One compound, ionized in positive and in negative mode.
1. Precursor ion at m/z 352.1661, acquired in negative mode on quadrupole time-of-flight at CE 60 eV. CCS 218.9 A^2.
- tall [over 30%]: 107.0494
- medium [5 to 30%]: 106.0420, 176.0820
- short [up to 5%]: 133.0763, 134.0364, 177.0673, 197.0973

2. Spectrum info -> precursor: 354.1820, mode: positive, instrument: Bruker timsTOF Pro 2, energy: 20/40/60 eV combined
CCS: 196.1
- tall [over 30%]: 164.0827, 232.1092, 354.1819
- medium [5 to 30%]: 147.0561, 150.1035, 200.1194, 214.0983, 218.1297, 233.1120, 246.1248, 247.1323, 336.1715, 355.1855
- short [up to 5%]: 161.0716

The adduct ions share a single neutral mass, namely 353.1734 from 352.1661 as [M-H]-, 353.1747 from 354.1820 as [M+H]+.
1. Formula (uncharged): C20H23N3O3
2. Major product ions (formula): from the [M+H]+ precursor, 232.1092 C12H14N3O2+; 218.1297 C12H16N3O+; 214.0983 C12H12N3O+; 164.0827 C8H10N3O+; 147.0561 C8H7N2O+
3. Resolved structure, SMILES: CCC(Oc1ccccc1C)C(=O)Nc1ccc(NC(=O)C2CC2)nc1
